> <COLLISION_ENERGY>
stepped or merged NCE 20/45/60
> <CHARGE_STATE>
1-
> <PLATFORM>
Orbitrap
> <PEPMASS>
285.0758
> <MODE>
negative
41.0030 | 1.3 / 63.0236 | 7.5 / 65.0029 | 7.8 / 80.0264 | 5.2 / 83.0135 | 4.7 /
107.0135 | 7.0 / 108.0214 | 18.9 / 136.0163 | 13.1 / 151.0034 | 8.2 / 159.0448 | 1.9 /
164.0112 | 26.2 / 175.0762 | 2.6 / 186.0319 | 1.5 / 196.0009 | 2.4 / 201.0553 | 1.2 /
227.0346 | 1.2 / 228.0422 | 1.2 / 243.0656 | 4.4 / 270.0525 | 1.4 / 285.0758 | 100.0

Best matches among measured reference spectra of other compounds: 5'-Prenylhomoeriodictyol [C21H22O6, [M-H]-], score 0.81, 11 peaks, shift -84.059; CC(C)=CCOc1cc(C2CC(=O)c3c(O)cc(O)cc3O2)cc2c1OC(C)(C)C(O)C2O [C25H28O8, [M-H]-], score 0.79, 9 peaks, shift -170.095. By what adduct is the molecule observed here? [M-H]-. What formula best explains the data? C16H14O5. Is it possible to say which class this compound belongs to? Phenylpropanoids and polyketides > Flavonoids > O-methylated flavonoids. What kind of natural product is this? Shikimates and Phenylpropanoids / Flavonoids / Flavanones. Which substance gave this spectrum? Isosakuranetin. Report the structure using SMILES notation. COc1ccc(C2CC(=O)c3c(O)cc(O)cc3O2)cc1. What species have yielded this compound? Chromolaena odorata, Artemisia campestris, Populus tremuloides, Populus grandidentata and 30 more.
